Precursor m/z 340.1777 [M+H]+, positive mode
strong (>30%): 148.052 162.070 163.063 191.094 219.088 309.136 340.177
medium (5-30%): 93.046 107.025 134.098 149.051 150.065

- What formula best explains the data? C18H21N5O2
- Which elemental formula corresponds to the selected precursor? C18H22N5O2+
- Which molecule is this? N-(2,6-dimethylphenyl)-2-[ethyl({3-methyl-[1,2]oxazolo[5,4-d]pyrimidin-4-yl})amino]acetamide
- What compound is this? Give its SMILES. C(C)N(CC(=O)Nc1c(C)cccc1C)c1ncnc2onc(C)c12
- Instrument: Bruker timsTOF Pro 2
- Which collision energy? stepped 20/40/60 eV
- Collision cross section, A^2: 180.9
